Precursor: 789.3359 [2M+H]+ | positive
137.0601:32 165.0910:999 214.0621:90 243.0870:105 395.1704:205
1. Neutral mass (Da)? 394.1641
2. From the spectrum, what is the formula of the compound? C21H22N4O4
3. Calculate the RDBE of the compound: 13
4. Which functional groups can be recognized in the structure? amide; methoxy; benzene ring; pyrazole
5. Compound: N3-[(3-ethoxy-4-methoxyphenyl)methyl]-1-phenyl-1H-pyrazole-3,5-dicarboxamide
6. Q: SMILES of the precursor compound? CCOc1cc(CNC(=O)c2cc(C(N)=O)n(-c3ccccc3)n2)ccc1OC
7. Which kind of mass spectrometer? Bruker timsTOF Pro 2
8. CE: 20/40/60 eV combined
9. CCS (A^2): 275.6
